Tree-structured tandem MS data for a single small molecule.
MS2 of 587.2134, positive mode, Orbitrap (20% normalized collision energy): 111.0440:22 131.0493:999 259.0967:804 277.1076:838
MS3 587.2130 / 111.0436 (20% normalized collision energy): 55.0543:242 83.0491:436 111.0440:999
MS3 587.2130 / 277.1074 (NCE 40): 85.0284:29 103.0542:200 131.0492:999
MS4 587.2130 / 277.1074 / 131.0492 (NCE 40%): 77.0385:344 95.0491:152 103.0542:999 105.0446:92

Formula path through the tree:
C30H35O12+, minus C24H28O10 gives C6H7O2+
C30H35O12+, minus C15H18O7 gives C15H17O5+, minus C6H10O4 gives C9H7O+
- Adduct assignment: [M+H]+
- Determine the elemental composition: C30H34O12
- To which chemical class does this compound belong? Cinnamic acid esters
- What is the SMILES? CC1OC(OCC2OC(OC(=O)C=Cc3ccccc3)C(O)C(O)C2O)C(OC(=O)C=Cc2ccccc2)C(O)C1O
